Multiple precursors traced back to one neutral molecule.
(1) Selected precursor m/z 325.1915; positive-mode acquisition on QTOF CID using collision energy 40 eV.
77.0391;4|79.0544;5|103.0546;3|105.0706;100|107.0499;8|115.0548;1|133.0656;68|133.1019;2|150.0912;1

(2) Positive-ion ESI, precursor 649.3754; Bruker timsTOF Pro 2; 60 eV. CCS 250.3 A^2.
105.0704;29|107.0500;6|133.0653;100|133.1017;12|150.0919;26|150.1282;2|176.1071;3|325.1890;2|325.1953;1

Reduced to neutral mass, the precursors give 324.1842 from 325.1915 as [M+H]+, 324.1841 from 649.3754 as [2M+H]+.
{"formula": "C20H24N2O2", "fragments": "from the [2M+H]+ precursor, 150.0919 C9H12NO+; 133.1017 C10H13+; 133.0653 C9H9O+; 107.0500 C7H7O+; 105.0704 C8H9+", "smiles": "CC(Cc1ccccc1C)NC(=O)NCC1COc2ccccc21", "name": "3-[(2,3-dihydro-1-benzofuran-3-yl)methyl]-1-[1-(2-methylphenyl)propan-2-yl]urea"}
